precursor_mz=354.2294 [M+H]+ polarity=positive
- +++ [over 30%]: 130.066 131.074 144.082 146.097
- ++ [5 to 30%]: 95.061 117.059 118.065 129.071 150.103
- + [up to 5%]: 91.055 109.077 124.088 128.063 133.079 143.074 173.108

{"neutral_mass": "353.2216", "formula": "C20H27N5O", "smiles": "CN1C(=O)CCC(NC2CCc3cccnc3CC2)C1c1ccnn1C", "instrument": "Bruker timsTOF Pro 2", "collision_energy": "60 eV", "ccs": "180.5"}
